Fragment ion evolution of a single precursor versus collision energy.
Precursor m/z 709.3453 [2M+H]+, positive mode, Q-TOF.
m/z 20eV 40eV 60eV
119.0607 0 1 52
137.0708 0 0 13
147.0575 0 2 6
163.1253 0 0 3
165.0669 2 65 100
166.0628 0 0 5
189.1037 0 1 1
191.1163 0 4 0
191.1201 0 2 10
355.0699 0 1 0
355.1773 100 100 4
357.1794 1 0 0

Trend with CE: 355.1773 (C19H23N4O3+) dominant early, 165.0669 (C8H9N2O2+) dominant late.
Formula: C19H22N4O3
Smiles: Cc1ccc(N2CCN(C(=O)c3c[nH]nc3C3CCOC3)CC2=O)cc1
